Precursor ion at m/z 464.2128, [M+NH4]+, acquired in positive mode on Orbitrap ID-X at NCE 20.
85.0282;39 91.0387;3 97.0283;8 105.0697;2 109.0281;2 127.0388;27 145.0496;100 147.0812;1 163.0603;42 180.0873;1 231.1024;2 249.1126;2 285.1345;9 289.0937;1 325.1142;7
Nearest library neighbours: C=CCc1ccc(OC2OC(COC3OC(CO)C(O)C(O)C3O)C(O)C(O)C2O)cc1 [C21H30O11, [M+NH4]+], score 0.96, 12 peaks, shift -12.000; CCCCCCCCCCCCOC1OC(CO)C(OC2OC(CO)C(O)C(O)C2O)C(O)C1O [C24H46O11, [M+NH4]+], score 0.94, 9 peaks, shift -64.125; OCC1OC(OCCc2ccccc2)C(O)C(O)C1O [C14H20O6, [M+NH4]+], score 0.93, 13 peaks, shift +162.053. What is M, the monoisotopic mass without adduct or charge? 446.1788. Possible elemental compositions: C20H30O11 (+0.4 ppm), C12H25F3N10O3S (+1.3 ppm), C19H31ClF4N2OS (+1.8 ppm), C18H26F3N6O2P (-3.9 ppm), C15H32Cl2N6O5 (-4.8 ppm); 102 CHNOPSFCl formulas within 5 ppm. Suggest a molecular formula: C20H30O11. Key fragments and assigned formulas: 325.1142 C12H21O10+, 285.1345 C14H21O6+, 163.0603 C6H11O5+, 145.0496 C6H9O4+, 127.0388 C6H7O3+, 97.0283 C5H5O2+, 85.0282 C4H5O2+. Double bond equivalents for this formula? 6. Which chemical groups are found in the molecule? alcohol; glycoside; benzene ring. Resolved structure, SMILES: OCC1OC(OC2C(OCCc3ccccc3)OC(CO)C(O)C2O)C(O)C(O)C1O. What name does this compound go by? Phenethyl sophoroside.
